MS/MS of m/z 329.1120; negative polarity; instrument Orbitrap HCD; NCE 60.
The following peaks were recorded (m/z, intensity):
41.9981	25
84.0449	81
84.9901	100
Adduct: [M-H]-
Neutral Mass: 330.1191
Formula: C15H17F3N2O3
Diagnostic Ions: 41.9981 = cyanate
Groups: amide; lactam; benzene ring; trifluoromethyl
Smiles: CC(CN1CCCC1=O)NC(=O)c1ccc(OC(F)(F)F)cc1
